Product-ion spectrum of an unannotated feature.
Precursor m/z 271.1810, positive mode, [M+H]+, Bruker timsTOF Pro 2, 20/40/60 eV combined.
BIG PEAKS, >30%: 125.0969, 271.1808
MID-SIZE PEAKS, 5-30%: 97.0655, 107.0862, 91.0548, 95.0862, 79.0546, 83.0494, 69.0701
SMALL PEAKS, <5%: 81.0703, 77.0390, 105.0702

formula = C17H22N2O
smiles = CN(Cc1ccc(C#N)cc1)C1C2CCOC2C1(C)C
name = 4-[({7,7-dimethyl-2-oxabicyclo[3.2.0]heptan-6-yl}(methyl)amino)methyl]benzonitrile
